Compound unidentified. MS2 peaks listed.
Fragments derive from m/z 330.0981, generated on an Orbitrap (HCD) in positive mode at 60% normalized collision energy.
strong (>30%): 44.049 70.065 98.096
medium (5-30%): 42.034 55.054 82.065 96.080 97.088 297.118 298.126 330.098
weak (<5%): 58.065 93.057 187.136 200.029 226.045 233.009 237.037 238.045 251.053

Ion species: [M+H]+. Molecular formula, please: C18H19NOS2. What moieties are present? ketone, tertiary amine, thioether, benzene ring, piperidine, thiophene. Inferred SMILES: CN1CCC(c2ccc3c(c2)CSc2sccc2C3=O)CC1.
